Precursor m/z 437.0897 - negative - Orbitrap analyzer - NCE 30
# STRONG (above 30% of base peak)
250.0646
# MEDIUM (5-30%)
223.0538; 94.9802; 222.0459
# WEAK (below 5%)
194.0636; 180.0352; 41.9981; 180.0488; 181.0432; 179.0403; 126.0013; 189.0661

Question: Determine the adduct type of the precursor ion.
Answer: [M-H]-
Question: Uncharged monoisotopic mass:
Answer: 438.0973
Question: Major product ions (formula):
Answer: 250.0646 C11H12N3O2S-; 41.9981 CNO-
Question: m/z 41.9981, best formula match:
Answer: CNO-
Question: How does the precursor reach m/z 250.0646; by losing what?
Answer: C8H4F3NO
Question: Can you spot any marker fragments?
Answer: 41.9981 = cyanate
Question: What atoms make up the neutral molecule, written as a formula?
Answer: C19H17F3N4O3S
Question: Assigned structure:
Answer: O=C(Cn1ncc2c(c1=O)N(CC1CC1)C(=O)CS2)Nc1ccccc1C(F)(F)F
